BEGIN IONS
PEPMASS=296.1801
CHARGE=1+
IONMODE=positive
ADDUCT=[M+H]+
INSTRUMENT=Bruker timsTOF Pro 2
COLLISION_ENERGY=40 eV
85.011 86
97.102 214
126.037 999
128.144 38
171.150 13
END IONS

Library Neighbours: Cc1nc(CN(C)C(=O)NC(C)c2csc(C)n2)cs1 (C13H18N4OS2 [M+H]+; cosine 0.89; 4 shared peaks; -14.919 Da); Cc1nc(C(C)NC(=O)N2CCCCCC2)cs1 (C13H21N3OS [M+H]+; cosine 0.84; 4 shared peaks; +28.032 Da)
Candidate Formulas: C14H30ClNOS (-2.8 ppm), C15H25N3OS (+3.4 ppm), C13H27FNO3P (+5.3 ppm); 16 CHNOPSFCl formulas within 10 ppm
Formula: C15H25N3OS
Precursor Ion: C15H26N3OS+
Fragments: 128.144 C8H18N+; 126.037 C6H8NS+; 97.102 C7H13+
Name: 1-methyl-3-[1-(2-methyl-1,3-thiazol-4-yl)ethyl]-1-(4-methylcyclohexyl)urea
Smiles: Cc1nc(C(C)NC(=O)N(C)C2CCC(C)CC2)cs1
